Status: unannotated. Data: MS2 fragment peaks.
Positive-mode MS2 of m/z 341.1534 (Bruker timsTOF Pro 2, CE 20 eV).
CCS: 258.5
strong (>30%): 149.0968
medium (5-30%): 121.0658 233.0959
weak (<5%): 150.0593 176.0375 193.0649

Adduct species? [M+H]+
Molecular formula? C16H24N2O4S
What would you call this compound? 3-[(1,1-dioxo-1lambda6-thiolan-3-yl)methyl]-1-[1-(4-methoxyphenyl)propyl]urea
Structure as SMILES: CCC(NC(=O)NCC1CCS(=O)(=O)C1)c1ccc(OC)cc1
